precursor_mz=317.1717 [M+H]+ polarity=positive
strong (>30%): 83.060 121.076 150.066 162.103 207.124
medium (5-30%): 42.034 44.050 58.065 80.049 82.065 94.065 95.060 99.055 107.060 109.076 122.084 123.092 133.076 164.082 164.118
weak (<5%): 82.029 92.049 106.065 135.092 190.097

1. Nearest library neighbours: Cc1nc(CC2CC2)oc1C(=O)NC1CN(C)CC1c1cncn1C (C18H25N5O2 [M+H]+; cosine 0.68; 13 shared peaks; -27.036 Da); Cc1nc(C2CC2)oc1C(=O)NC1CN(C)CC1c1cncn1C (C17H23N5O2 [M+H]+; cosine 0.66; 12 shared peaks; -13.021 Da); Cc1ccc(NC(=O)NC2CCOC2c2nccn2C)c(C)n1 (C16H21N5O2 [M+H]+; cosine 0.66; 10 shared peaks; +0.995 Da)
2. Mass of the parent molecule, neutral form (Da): 316.1648
3. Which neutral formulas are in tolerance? C11H25FN2O7 (-0.5 ppm), C15H20N6O2 (-1.1 ppm), C10H21ClN10 (+1.6 ppm), C10H20F4N6O (+3.0 ppm), C12H26F2N2O3S (+3.8 ppm); 13 CHNOPSFCl formulas within 5 ppm
4. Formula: C15H20N6O2
5. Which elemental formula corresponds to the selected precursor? C15H21N6O2+
6. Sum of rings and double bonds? 9
7. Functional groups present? amide; tertiary amine; pyrrolidine; imidazole
8. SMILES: CN1CC(NC(=O)c2nc(C3CC3)no2)C(c2cncn2C)C1
9. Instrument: Orbitrap ID-X
10. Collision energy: 60% (normalized)
